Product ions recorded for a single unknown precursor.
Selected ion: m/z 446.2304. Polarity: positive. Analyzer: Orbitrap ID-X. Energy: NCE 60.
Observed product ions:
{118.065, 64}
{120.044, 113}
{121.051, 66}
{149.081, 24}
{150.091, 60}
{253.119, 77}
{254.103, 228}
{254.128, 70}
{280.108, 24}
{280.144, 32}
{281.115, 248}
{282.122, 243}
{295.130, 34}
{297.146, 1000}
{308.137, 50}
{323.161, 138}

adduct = [M+H]+
formula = C24H27N7O2
rdbe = 15
smiles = COc1cccc(Nc2nc(N3CCN(c4ccccc4OC)CC3)nc3c2cnn3C)c1
